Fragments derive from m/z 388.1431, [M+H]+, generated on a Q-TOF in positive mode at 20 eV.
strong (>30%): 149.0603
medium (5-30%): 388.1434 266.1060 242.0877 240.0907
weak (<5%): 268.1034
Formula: C20H22ClN3O3
Rdbe: 11
Smiles: CC(Nc1ncc(C(=O)N2CCCCC2)cc1Cl)c1ccc2c(c1)OCO2
